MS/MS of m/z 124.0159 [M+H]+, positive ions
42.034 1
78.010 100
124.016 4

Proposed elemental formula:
C3H6ClNO2
Structural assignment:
NC(CCl)C(=O)O
What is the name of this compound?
3-Chloro-L-alanine
Instrument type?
Orbitrap ID-X
Which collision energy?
NCE 20%
